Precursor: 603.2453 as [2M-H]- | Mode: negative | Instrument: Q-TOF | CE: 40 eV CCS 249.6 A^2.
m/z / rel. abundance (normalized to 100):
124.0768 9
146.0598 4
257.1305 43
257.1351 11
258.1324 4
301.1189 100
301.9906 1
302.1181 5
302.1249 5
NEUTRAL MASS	302.1267
FORMULA	C16H18N2O4
PRECURSOR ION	C32H35N4O8-
SMILES	Cc1noc(C)c1CCCNC(=O)c1cccc(C(=O)O)c1
